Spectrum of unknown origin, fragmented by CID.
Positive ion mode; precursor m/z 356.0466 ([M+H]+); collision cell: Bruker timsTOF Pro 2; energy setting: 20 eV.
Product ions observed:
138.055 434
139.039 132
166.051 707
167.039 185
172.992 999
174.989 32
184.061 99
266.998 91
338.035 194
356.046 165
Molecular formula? C16H15Cl2NO4. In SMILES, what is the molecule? O=C(NC(C)c1ccc(Cl)cc1Cl)c1c(C)coc1CC(=O)O.
